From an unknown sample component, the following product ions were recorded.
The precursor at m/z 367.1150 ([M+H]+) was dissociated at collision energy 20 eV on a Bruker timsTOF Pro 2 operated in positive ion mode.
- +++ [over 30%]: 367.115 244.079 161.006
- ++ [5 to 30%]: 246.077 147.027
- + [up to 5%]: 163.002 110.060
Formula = C17H22N2O3S2
Smiles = CCN(C1CCN(C(=O)c2cc3ccccc3s2)CC1)S(C)(=O)=O
